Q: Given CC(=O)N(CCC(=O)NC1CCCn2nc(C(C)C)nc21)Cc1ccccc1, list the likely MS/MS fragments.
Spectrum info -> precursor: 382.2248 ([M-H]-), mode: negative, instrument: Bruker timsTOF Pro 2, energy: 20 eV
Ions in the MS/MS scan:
148.0768	26
202.0870	3
221.1406	5
233.1414	100
340.2148	76
382.2248	96
Collision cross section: 201.0
